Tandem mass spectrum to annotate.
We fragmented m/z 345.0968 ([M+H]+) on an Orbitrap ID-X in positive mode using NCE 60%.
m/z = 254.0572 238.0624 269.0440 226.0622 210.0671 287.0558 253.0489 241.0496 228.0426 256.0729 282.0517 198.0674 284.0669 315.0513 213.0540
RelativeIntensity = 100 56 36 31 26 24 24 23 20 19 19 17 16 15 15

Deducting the [M+H]+ adduct from the precursor gives 345.0968 - 1.0073 = 344.0895 Da.
Considering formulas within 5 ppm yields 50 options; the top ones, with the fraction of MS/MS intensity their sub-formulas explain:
C18H16O7 -0.2 ppm, 97%
C11H16N6O5S -2.2 ppm, 96%
C13H17ClN4O5 +2.3 ppm, 97%
C12H17N4O6P +2.8 ppm, 97%
Equal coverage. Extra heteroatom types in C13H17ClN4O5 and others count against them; C18H16O7 stands (-0.2 ppm, RDBE 11).
Reading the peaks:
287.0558 C15H11O6+, loss of C3H6O
269.0440 C15H9O5+, loss of C3H8O2
254.0572 C15H10O4+, loss of C3H7O3
253.0489 C15H9O4+, loss of C3H8O3
238.0624 C15H10O3+, loss of C3H7O4
What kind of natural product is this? Polyketides > Polycyclic aromatic polyketides > Anthraquinones and anthrones
Our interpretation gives Obtusin (C18H16O7): COc1cc2c(c(O)c1OC)C(=O)c1c(cc(C)c(O)c1OC)C2=O
